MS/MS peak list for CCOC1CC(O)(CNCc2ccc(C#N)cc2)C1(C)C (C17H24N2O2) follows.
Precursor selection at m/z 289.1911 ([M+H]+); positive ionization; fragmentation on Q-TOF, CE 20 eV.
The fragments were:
93.0704 : 2% [C7H9+], 95.0853 : 6% [C7H11+], 97.0656 : 3% [C6H9O+],
111.0813 : 27% [C7H11O+], 116.0502 : 33% [C8H6N+], 133.0765 : 6% [C8H9N2+],
145.0765 : 4% [C9H9N2+], 171.0925 : 100% [C11H11N2+], 225.1384 : 65% [C15H17N2+],
243.1500 : 6% [C15H19N2O+], 289.1919 : 26% [C17H25N2O2+]
